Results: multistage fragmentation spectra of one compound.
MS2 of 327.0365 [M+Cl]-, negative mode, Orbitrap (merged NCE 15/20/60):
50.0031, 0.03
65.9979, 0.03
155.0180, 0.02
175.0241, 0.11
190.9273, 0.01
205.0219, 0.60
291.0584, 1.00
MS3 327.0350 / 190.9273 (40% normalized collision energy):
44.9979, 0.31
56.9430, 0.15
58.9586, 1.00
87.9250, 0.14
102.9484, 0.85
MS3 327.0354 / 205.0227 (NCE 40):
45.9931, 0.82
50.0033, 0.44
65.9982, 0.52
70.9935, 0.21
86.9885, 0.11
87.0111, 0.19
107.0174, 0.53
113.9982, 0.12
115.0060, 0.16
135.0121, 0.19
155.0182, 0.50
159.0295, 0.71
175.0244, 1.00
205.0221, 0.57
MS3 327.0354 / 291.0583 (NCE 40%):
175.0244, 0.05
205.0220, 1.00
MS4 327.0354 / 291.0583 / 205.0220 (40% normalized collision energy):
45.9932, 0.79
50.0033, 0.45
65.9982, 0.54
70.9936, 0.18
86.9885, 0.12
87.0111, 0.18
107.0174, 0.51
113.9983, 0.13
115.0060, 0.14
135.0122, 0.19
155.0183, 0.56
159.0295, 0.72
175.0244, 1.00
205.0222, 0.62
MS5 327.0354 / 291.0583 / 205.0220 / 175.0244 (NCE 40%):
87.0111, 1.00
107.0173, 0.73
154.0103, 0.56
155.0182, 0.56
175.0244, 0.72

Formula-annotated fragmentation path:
C11H11ClF3N2O4-, minus C4H7ClO2 gives C7H4F3N2O2-
C11H11ClF3N2O4-, minus ClH gives C11H10F3N2O4-
1. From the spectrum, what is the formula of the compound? C11H11F3N2O4
2. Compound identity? Hydroxyflutamide
3. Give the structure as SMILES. CC(C)(O)C(=O)Nc1ccc([N+](=O)[O-])c(C(F)(F)F)c1
